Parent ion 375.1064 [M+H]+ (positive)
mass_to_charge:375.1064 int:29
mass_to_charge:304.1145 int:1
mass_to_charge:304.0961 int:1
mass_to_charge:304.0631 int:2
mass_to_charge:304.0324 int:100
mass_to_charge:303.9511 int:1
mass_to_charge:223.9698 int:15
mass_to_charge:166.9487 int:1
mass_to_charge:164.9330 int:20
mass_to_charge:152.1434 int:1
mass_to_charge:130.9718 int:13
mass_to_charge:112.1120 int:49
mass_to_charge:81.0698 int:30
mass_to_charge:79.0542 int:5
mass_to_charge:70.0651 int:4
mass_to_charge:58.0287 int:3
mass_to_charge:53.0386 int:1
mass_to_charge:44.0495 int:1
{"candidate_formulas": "C18H13F3N4O2 (+0.2 ppm), C17H24Cl2N2OS (+1.3 ppm), C20H17ClF2N2O (-1.7 ppm), C12H19Cl2F3N6 (-2.4 ppm), C17H18ClF3N2O2 (-4.7 ppm); 73 CHNOPSFCl formulas within 5 ppm", "formula": "C17H24Cl2N2OS", "diagnostic_ions": "70.0651 = pyrrolinium (proline/pyrrolidine immonium)", "rdbe": "6", "groups": "amide, tertiary amine, pyrrolidine, thiophene, aryl chloride", "smiles": "CN(C(=O)Cc1cc(Cl)sc1Cl)C1CCCCC1N1CCCC1", "instrument": "Orbitrap ID-X", "collision_energy": "merged NCE 20/30/60"}
